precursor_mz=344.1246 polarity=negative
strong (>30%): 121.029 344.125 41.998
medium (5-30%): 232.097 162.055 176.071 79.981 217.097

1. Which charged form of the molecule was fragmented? [M-H]-
2. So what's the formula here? C17H19N3O5
3. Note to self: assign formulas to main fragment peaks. 232.097 C13H14NO3-, 217.097 C12H13N2O2-, 176.071 C10H10NO2-, 121.029 C7H5O2-, 41.998 CNO-
4. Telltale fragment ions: 41.998 = cyanate
5. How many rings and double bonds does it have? 10
6. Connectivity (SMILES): CC1(c2cccc(C(=O)N3CC4COCC(C3)O4)c2)NC(=O)NC1=O
7. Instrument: Orbitrap ID-X
8. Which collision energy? 45% (normalized)
